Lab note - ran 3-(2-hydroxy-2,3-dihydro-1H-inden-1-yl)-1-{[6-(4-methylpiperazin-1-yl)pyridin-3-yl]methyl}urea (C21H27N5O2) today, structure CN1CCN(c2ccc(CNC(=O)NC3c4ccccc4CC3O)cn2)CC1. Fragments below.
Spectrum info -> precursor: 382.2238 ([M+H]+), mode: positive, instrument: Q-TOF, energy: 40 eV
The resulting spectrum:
# M/Z, int, ion
325.1678, 2, C18H21N4O2+
233.1410, 6, C12H17N4O+
202.0983, 6, C11H12N3O+
190.1346, 65, C11H16N3+
178.1351, 5, C10H16N3+
176.0826, 100, C9H10N3O+
161.1082, 5, C10H13N2+
147.0924, 5, C9H11N2+
134.0839, 3, C8H10N2+
133.0744, 13, 
121.0769, 12, C7H9N2+
98.0844, 4, C5H10N2+
